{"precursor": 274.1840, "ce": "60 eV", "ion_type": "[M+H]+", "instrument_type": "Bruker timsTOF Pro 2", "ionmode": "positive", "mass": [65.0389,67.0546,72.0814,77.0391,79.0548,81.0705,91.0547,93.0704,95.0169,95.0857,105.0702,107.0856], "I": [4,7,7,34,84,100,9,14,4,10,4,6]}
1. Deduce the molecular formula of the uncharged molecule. C14H27NO2S
2. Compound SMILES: CCN(CCS(C)(=O)=O)CC1C(C)=CCCC1C
